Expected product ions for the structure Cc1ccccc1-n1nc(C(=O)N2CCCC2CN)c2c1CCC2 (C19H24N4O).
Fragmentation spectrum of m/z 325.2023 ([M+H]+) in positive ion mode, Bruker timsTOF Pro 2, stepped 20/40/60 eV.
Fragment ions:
225.104[999];325.203[986];308.178[448];307.193[224];84.082[103];170.097[93];169.078[60];182.087[46];142.066[35];168.078[33];91.055[32];197.109[28];130.067[25];131.073[25];243.114[23];223.087[22];242.130[20]
CCS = 188.5
